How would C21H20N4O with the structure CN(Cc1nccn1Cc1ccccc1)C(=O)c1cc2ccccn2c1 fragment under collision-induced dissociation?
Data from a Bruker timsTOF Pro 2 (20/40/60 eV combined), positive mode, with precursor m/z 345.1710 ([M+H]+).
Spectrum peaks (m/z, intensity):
89.0392 12, 91.0549 64, 116.0500 61,
144.0449 100, 171.0923 27, 234.0917 5,
314.1297 38, 345.1718 41
